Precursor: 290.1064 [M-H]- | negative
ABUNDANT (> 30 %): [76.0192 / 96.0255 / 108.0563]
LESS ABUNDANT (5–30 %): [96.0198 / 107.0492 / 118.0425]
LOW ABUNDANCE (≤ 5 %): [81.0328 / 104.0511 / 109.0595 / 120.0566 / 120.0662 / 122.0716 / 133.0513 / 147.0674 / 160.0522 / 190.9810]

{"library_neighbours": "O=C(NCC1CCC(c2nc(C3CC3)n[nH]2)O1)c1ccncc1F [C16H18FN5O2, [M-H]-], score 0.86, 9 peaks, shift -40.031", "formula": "C13H14FN5O2", "fragments": "120.0566 C6H6N3-; 108.0563 C5H6N3-; 96.0255 C5H3FN-; 96.0198 C3H2N3O-; 76.0192 C5H2N-", "smiles": "O=C(NCC1CCOC1c1ncn[nH]1)c1ncccc1F", "instrument": "Bruker timsTOF Pro 2", "collision_energy": "60 eV", "ccs": "166.4"}
